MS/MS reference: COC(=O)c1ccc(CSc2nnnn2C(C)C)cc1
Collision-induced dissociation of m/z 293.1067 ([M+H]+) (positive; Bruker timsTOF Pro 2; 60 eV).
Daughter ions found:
77.0386 30
78.0462 21
89.0387 12
90.0465 33
91.0542 30
105.0337 3
106.0415 7
118.0417 14
121.0107 6
121.0652 100
149.0600 3
Collision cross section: 167.2
